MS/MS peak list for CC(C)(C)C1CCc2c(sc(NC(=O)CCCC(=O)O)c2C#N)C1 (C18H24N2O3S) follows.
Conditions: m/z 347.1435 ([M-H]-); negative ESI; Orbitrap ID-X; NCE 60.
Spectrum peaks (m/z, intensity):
41.0028 (I=40) C2HO-
69.0341 (I=451) C4H5O-
113.0243 (I=41) C5H5O3-
149.0302 (I=1000) C8H7NS-
206.1008 (I=929) C12H16NS-
